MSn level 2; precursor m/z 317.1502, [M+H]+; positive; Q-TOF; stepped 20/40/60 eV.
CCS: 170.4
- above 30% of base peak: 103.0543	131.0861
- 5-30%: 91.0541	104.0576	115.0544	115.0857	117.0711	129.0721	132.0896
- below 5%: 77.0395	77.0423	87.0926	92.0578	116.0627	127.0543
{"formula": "C17H20N2O4", "smiles": "O=C(O)C(=O)N1CCN(C(=O)C2(c3ccccc3)CCC2)CC1"}
